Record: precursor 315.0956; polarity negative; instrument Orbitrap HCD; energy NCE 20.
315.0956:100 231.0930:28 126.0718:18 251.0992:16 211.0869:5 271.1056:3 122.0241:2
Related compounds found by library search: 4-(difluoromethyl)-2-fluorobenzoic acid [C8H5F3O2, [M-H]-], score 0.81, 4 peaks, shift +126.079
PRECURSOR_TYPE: [M-H]-
From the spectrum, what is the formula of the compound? C14H15F3N2O3
What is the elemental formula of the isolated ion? C14H14F3N2O3-
Structure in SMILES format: CC1(C)C(C(F)(F)F)CCN1C(=O)c1ccnc(C(=O)O)c1
